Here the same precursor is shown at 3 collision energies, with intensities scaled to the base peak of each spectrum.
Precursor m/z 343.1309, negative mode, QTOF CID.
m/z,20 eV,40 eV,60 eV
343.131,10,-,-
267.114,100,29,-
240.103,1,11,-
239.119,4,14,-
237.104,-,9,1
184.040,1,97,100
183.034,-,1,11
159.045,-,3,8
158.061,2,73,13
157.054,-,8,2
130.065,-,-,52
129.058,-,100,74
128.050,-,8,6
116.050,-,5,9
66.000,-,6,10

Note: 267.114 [C16H15N2O2-] is the top peak at low CE, replaced by 184.040 [C11H6NO2-] once the energy is high.
ADDUCT: [M-H]-
FRAGMENTS: 267.114 C16H15N2O2-, 240.103 C15H14NO2-, 239.119 C15H15N2O-, 184.040 C11H6NO2-, 183.034 C11H5NO2-, 158.061 C10H8NO-, 130.065 C9H8N-, 129.058 C9H7N-
FORMULA: C18H20N2O5
SMILES: COCC1(C(=O)O)CCCN1C(=O)c1ncoc1-c1ccc(C)cc1
